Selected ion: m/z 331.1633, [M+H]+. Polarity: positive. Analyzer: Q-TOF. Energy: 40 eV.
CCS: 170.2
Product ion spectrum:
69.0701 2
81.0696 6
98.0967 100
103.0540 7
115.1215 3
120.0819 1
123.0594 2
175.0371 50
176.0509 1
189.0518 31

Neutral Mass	330.1555
Precursor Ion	C16H22F3N2O2+
Fragments	189.0518 C9H8F3O+, 175.0371 C8H6F3O+, 98.0967 C6H12N+
Formula	C16H21F3N2O2
Rdbe	6
Groups	amide; primary amine; benzene ring; piperidine; trifluoromethyl
Smiles	CC1CC(N)CCN1C(=O)CCc1ccc(OC(F)(F)F)cc1
